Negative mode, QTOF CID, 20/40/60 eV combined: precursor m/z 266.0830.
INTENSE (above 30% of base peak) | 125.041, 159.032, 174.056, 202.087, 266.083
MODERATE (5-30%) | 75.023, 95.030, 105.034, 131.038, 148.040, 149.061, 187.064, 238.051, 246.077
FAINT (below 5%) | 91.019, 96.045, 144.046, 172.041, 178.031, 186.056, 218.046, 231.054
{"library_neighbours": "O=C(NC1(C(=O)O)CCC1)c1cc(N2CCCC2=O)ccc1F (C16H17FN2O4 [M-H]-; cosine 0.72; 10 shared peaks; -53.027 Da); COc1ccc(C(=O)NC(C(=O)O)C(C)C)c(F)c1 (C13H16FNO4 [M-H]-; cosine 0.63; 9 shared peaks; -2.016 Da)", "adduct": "[M-H]-", "neutral_mass": "267.0907", "formula": "C13H14FNO4", "precursor_ion": "C13H13FNO4-", "fragments": "174.056 C10H8NO2-, 159.032 C9H5NO2-, 125.041 C7H6FO-", "smiles": "COc1cccc(C(=O)NC2(C(=O)O)CCC2)c1F"}
